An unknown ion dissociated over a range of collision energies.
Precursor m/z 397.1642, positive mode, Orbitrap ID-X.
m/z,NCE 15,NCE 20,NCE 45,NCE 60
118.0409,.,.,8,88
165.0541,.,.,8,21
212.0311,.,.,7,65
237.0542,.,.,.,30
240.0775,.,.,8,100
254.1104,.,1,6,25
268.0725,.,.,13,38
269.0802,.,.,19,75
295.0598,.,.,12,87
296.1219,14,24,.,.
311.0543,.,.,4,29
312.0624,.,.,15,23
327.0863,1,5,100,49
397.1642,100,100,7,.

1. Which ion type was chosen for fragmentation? [M+H]+
2. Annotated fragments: 327.0863 C18H15O6+; 312.0624 C17H12O6+; 311.0543 C17H11O6+; 295.0598 C17H11O5+; 269.0802 C16H13O4+; 268.0725 C16H12O4+; 240.0775 C15H12O3+; 237.0542 C15H9O3+
3. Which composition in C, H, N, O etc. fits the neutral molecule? C23H24O6
4. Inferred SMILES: c1(OCC(=O)OCCCCC)ccc2c(=O)c(-c3ccccc3OC)coc2c1
